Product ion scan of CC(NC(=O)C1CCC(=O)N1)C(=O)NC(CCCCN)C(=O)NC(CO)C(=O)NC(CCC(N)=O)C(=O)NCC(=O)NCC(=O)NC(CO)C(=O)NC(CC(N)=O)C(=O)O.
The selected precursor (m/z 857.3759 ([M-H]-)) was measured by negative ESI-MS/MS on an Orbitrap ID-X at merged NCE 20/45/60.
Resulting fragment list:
* 95.024/343
* 99.019/313
* 113.035/387
* 114.019/247
* 127.051/999
* 130.062/511
* 156.041/249
* 166.062/306
* 169.072/489
* 180.077/653
* 180.114/494
* 181.061/268
* 184.072/429
* 187.083/615
* 198.088/832
* 308.172/311
* 315.141/269
* 326.183/552
* 372.162/233
* 383.205/337
